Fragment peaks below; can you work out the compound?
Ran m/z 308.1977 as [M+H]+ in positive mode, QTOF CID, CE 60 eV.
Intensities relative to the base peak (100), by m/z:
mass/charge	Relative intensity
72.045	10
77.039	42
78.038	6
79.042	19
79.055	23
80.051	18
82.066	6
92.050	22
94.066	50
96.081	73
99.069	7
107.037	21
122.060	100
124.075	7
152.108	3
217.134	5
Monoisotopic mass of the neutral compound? 307.1896. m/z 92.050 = C6H6N+. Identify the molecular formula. C16H25N3O3. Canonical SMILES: c1ccc(OC)nc1CN1CCCC(O)(CC(=O)N(C)C)C1.
